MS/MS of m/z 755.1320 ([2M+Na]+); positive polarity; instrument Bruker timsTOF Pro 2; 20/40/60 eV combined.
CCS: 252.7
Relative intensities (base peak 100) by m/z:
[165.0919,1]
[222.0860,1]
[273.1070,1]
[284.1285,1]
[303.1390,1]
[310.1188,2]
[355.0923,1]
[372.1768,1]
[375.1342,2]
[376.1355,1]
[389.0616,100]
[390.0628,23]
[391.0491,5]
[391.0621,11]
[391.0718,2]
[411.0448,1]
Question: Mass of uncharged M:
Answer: 366.0708
Question: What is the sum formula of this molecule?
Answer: C16H18N2O4S2
Question: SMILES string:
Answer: CNS(=O)(=O)c1cccc(S(=O)(=O)Nc2ccc3c(c2)CCC3)c1
